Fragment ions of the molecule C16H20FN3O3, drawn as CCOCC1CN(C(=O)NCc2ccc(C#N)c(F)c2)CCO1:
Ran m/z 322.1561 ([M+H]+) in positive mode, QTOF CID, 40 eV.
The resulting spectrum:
70.029 ... 3 "C3H4NO+"
70.066 ... 4 "C4H8N+"
72.045 ... 5 "C3H6NO+"
72.081 ... 7 "C4H10N+"
74.061 ... 48 "C3H8NO+"
80.050 ... 5
82.066 ... 15 "C5H8N+"
88.040 ... 33 "C3H6NO2+"
98.061 ... 15 "C5H8NO+"
100.076 ... 100 "C5H10NO+"
107.030 ... 3 "C7H4F+"
114.055 ... 2 "C5H8NO2+"
126.055 ... 8 "C6H8NO2+"
128.071 ... 8 "C6H10NO2+"
134.040 ... 33 "C8H5FN+"
146.118 ... 39 "C7H16NO2+"
Ion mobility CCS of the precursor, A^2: 177.0
